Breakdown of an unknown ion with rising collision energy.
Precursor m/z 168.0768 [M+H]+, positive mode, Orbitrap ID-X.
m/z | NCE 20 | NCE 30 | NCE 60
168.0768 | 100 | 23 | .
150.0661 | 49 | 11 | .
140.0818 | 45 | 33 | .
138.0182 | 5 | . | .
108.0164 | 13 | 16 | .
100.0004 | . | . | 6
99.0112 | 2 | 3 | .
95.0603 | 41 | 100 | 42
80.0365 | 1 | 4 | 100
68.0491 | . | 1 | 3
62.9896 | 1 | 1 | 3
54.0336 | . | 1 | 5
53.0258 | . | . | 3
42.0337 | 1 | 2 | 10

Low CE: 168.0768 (C7H10N3O2+) most intense. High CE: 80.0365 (C4H4N2+) most intense.
{"fragments": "150.0661 C7H8N3O+; 140.0818 C6H10N3O+; 80.0365 C4H4N2+; 42.0337 C2H4N+", "formula": "C7H9N3O2", "smiles": "CN(C)c1cnc(C(=O)O)cn1", "name": "5-(dimethylamino)pyrazine-2-carboxylic acid"}
